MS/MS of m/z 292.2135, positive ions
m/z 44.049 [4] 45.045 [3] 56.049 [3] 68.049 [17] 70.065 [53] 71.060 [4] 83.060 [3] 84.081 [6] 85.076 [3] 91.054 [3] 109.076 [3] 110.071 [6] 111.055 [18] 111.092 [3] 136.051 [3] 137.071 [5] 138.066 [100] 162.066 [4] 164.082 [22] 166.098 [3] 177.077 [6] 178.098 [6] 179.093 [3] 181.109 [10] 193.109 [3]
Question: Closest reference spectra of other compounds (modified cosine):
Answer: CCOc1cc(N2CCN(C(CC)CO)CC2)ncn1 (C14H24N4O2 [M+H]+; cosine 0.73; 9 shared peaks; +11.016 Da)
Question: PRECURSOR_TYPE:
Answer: [M+H]+
Question: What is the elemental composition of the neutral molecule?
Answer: C15H25N5O
Question: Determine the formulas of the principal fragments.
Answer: 164.082 C8H10N3O+, 138.066 C6H8N3O+, 70.065 C4H8N+
Question: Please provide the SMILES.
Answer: CC(C)Oc1cc(N2CCN(C3CCNC3)CC2)ncn1
Question: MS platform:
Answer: Orbitrap ID-X
Question: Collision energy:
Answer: 60% (normalized)
